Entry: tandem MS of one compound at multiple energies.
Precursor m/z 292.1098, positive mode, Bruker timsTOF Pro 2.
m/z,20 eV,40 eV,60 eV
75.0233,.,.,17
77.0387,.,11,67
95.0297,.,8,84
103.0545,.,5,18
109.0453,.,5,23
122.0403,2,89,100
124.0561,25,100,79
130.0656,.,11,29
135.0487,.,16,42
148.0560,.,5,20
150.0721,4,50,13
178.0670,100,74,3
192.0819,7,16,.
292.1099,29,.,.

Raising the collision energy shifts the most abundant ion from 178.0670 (C10H9FNO+) to 122.0403 (C7H5FN+).
What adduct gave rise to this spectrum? [M+H]+
Annotated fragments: 178.0670 C10H9FNO+; 150.0721 C9H9FN+; 148.0560 C9H7FN+; 135.0487 C8H6FN+; 130.0656 C9H8N+; 124.0561 C7H7FN+; 122.0403 C7H5FN+; 109.0453 C7H6F+
Which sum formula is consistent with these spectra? C14H14FN3O3
Structure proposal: COCc1noc(C2CC(=O)N(c3ccccc3F)C2)n1
